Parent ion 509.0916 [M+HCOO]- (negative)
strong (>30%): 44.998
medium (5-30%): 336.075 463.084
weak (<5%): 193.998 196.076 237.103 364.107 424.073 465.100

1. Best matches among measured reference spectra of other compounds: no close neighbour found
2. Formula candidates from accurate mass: C21H16F4N4O2S (+0.8 ppm), C17H16N6O10 (+1.3 ppm), C16H11F3N10O4 (+3.7 ppm); 204 CHNOPSFCl formulas within 5 ppm
3. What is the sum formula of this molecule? C21H16F4N4O2S
4. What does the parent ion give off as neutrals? CH2O2 (formic acid from the adduct) to 463.084
5. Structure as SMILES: CNC(=O)c1ccc(N2C(=S)N(c3ccc(C#N)c(C(F)(F)F)c3)C(=O)C2(C)C)cc1F
6. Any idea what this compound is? Enzalutamide
7. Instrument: Orbitrap ID-X
8. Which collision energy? NCE 15%
